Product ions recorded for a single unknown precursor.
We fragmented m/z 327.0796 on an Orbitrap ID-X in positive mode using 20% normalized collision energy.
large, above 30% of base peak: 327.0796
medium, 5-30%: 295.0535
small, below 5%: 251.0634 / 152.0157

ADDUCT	[M+H]+
NEUTRAL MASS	326.0725
PRECURSOR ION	C17H15N2O3S+
FRAGMENTS	295.0535 C16H11N2O2S+
NEUTRAL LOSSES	CH4O (methanol) to 295.0535
FORMULA	C17H14N2O3S
RDBE	12
GROUPS	ester, amide, methoxy, benzene ring, pyridine, thiophene
SMILES	COC(=O)c1sc2ncccc2c1NC(=O)c1cccc(C)c1
NAME	METHYL 3-(3-METHYLBENZAMIDO)THIENO[2,3-B]PYRIDINE-2-CARBOXYLATE
